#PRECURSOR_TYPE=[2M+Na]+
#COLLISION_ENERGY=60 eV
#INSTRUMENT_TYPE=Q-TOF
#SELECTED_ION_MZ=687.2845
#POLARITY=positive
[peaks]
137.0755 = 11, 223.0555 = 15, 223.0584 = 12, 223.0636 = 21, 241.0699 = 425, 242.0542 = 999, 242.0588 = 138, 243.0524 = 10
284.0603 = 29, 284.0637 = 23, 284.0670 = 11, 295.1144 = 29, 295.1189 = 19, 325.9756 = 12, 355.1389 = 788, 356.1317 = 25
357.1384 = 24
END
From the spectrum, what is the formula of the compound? C16H20N4O4. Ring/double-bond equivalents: 9. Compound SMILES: CCC(C)(CC(=O)O)NC(=O)CCc1nc(-c2ccccn2)no1. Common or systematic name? 3-methyl-3-{3-[3-(pyridin-2-yl)-1,2,4-oxadiazol-5-yl]propanamido}pentanoic acid.
